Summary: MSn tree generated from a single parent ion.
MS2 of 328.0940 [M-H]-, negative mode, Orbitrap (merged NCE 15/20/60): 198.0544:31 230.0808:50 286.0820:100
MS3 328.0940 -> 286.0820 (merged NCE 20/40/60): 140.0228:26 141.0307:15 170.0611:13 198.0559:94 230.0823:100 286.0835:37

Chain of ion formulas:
C16H14N3O5- -(C2H2O)-> C14H12N3O4-
1. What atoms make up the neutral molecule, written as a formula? C16H15N3O5
2. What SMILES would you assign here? COC(=O)C1=NN(C(C)=O)C2C(=O)N(c3cccc(C)c3)C(=O)C12
